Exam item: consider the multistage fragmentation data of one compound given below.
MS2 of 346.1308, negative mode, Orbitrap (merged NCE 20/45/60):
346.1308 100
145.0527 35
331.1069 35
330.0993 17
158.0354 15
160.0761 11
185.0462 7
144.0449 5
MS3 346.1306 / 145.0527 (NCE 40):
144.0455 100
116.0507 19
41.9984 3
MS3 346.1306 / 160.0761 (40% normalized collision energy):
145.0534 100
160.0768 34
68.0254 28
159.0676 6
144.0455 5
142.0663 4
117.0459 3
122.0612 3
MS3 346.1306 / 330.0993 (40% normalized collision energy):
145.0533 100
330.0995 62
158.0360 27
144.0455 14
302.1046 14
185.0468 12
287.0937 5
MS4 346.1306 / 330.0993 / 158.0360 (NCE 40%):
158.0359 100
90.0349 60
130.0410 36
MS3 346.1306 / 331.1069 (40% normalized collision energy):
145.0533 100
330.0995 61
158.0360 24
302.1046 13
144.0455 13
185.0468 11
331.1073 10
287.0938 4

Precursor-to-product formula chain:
C19H16N5O2-, minus C9H6N4O gives C10H10NO-
C19H16N5O2-, minus CH4 gives C18H12N5O2-
C19H16N5O2-, minus CH3 gives C18H13N5O2-
ADDUCT	[M-H]-
FORMULA	C19H17N5O2
SMILES	c1cc(NC(=O)c2ccc3c(c2)C(C)(C)C(=O)N3)ccc1-n1cnnc1
